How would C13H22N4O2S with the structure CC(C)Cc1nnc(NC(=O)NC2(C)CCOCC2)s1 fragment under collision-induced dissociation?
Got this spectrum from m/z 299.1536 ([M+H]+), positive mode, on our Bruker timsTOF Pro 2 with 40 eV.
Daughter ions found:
  74.006 [27]
  75.002 [118]
  115.020 [127]
  116.028 [73] <C3H6N3S+>
  116.053 [77]
  141.049 [34] <C6H9N2S+>
  158.075 [1000] <C6H12N3S+>
  160.073 [50]
  184.054 [84] <C7H10N3OS+>
Collision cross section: 176.4
